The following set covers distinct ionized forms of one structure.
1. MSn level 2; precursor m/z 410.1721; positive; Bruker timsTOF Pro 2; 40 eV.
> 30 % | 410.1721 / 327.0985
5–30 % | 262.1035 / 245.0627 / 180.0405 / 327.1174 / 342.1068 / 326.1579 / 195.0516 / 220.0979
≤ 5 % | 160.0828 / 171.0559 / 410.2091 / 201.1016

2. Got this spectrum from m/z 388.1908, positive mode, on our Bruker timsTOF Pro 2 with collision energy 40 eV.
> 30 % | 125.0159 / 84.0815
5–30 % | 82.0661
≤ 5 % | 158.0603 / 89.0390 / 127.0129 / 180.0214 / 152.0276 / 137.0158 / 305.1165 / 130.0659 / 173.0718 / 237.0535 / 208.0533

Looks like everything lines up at 387.1829 from 410.1721 as [M+Na]+; 387.1835 from 388.1908 as [M+H]+ neutral.
Q: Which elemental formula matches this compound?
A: C20H26ClN5O
Q: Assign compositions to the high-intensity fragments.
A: from the [M+Na]+ precursor, 342.1068 C15H18ClN5NaO+, 327.0985 C15H17ClN4NaO+, 180.0405 C10H7NNaO+, 160.0828 C7H11N3Na+
Q: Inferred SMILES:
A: O=C(c1cn(C2CCNCC2)nn1)N(Cc1ccccc1Cl)C1CCCC1
